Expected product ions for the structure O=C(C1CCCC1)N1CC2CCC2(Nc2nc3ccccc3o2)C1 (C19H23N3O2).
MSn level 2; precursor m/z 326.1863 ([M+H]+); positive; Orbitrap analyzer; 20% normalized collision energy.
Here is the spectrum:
69.070 6 C5H9+
96.081 16 C6H10N+
97.065 5 C6H9O+
135.055 9 C7H7N2O+
150.091 4 C9H12NO+
192.138 15 C12H18NO+
213.102 3 C13H13N2O+
230.129 63 C13H16N3O+
308.176 3 C19H22N3O+
326.186 100 C19H24N3O2+
